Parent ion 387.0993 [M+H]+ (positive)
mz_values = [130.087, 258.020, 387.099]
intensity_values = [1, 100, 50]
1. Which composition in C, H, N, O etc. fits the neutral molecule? C17H17F3N2O3S
2. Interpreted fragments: 258.020 C11H7F3NOS+
3. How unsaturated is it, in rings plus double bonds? 9
4. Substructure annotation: carboxylic acid, amide, benzene ring, pyrrolidine, thiazole, trifluoromethyl
5. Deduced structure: CC1(C(=O)O)CCN(C(=O)CCc2nc3cc(C(F)(F)F)ccc3s2)C1
6. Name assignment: 3-methyl-1-{3-[5-(trifluoromethyl)-1,3-benzothiazol-2-yl]propanoyl}pyrrolidine-3-carboxylic acid
7. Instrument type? Bruker timsTOF Pro 2
8. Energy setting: 20 eV
9. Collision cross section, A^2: 186.9
